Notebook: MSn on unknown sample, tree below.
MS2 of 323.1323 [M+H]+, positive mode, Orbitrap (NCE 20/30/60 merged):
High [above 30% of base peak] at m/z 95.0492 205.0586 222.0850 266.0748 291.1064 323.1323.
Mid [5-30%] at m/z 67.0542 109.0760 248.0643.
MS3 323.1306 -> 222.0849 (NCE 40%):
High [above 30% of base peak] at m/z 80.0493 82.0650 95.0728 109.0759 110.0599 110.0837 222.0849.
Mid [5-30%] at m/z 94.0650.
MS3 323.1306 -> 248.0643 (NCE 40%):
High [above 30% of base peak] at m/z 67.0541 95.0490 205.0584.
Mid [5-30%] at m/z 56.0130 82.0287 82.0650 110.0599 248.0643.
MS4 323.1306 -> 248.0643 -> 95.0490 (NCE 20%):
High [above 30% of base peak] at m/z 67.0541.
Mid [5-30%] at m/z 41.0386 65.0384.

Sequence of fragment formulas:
C12H18F3N4O3+ -(C4H7NO2)-> C8H11F3N3O+
C12H18F3N4O3+ -(C3H9NO)-> C9H9F3N3O2+ -(C3H2F3N3O)-> C6H7O+
Question: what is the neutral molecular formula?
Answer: C12H17F3N4O3
Question: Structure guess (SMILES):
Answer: COCCNC(=O)N1CCC(c2nnc(C(F)(F)F)o2)CC1
